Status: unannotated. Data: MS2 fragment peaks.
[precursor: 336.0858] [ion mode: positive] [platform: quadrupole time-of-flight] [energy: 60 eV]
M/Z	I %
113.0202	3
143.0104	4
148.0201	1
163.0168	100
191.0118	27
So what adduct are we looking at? [M+H]+
Q: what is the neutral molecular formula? C14H13F4NO4
Which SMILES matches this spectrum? O1CCN(C(=O)c2ccc(F)cc2C(F)(F)F)CC1C(=O)OC
What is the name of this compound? methyl 4-[4-fluoro-2-(trifluoromethyl)benzoyl]morpholine-2-carboxylate
